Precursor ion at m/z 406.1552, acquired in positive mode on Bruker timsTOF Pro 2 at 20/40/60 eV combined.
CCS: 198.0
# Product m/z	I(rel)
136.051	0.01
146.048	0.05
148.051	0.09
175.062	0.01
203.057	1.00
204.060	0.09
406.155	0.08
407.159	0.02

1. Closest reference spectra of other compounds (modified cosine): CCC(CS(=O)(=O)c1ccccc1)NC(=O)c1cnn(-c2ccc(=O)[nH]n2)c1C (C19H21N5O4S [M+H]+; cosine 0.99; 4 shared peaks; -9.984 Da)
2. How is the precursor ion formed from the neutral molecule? [M+H]+
3. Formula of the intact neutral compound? C18H23N5O4S
4. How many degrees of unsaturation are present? 10
5. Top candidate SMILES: n1cc(C(=O)N2CCS(=O)(=O)C3(CCCCC3)C2)c(C)n1-c1ccc(=O)[nH]n1
